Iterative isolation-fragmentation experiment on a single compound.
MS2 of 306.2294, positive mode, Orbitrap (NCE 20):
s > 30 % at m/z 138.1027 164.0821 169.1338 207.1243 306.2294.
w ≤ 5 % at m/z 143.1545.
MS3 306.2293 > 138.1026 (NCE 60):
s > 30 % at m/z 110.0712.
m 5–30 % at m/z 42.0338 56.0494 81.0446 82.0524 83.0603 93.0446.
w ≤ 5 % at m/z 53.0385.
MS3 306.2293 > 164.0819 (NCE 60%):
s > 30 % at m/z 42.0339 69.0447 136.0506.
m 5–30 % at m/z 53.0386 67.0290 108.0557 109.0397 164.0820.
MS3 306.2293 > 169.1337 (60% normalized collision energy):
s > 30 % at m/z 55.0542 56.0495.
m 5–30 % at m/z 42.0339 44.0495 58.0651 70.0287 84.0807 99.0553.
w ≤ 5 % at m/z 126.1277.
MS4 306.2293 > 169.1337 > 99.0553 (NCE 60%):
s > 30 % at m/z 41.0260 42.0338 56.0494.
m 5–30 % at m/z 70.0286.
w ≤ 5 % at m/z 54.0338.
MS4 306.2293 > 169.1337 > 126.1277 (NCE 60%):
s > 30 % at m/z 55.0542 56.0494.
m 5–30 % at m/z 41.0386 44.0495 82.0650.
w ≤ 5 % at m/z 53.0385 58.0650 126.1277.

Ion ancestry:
C16H28N5O+ -(C9H16N2O)-> C7H12N3+
C16H28N5O+ -(C8H18N2)-> C8H10N3O+
C16H28N5O+ -(C7H11N3)-> C9H17N2O+ -(C5H10)-> C4H7N2O+
C16H28N5O+ -(C7H11N3)-> C9H17N2O+ -(CHNO)-> C8H16N+
ADDUCT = [M+H]+
FORMULA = C16H27N5O
SMILES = Cc1nn2c(c1C(=O)NCCN1CCCC(C)C1)NCCC2
